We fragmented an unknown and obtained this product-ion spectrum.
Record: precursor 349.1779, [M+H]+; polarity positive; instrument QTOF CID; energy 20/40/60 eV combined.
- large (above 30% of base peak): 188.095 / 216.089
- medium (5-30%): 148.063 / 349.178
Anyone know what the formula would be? C19H20N6O. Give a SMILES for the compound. O=C(CNc1ncnc2c1ncn2C1CC1)N1CCCc2ccccc21.
